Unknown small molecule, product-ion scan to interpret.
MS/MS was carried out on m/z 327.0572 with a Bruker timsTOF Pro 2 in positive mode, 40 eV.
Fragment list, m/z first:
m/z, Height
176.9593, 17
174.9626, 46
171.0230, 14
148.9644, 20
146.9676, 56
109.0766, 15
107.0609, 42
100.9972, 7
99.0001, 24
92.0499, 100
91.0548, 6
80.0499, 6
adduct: [M+H]+
neutral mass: 326.0492
precursor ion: C14H16ClN2O3S+
fragments: 174.9626 C6H4ClO2S+; 146.9676 C5H4ClOS+; 109.0766 C6H9N2+; 107.0609 C6H7N2+; 99.0001 C5H4Cl+; 92.0499 C6H6N+; 91.0548 C7H7+; 80.0499 C5H6N+
formula: C14H15ClN2O3S
rdbe: 8
groups: sulfonamide; benzene ring; pyridine; aryl chloride
smiles: c1cc(OCC)c(S(=O)(=O)NCc2ccccn2)cc1Cl
